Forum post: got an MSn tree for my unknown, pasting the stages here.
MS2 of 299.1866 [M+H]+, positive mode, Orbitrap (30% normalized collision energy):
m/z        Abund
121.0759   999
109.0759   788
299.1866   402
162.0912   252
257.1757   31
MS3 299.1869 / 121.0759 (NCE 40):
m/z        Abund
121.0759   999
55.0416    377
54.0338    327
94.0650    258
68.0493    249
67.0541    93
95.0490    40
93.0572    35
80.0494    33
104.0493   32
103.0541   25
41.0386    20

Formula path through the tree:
C17H23N4O+, minus C10H14N2O gives C7H9N2+
formula: C17H22N4O
smiles: CC(=O)Nc1cccc(C(C)NCc2cnc3n2CCC3)c1
